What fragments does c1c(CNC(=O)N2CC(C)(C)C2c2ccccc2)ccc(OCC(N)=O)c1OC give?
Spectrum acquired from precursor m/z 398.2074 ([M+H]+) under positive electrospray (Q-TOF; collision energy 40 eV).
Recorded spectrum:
Intense (above 30% of base peak):
177.043; 192.066 [C10H10NO3+]
Moderate (5-30%):
137.060 [C8H9O2+]; 194.082 [C10H12NO3+]; 237.088 [C11H13N2O4+]
Faint (below 5%):
149.060 [C9H9O2+]
